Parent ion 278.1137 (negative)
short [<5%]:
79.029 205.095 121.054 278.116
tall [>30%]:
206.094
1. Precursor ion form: [M-H]-
2. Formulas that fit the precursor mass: C13H17N3O4 (-3.3 ppm), C9H13N9O2 (+6.3 ppm), C14H13N7 (-8.1 ppm), C6H17ClF3N7 (+8.5 ppm); 19 CHNOPSFCl formulas within 10 ppm
3. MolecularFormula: C13H17N3O4
4. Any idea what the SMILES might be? O=C(O)CCN(CC1CCCO1)C(=O)c1ccnnc1
5. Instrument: Bruker timsTOF Pro 2
6. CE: 20 eV
7. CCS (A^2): 165.1
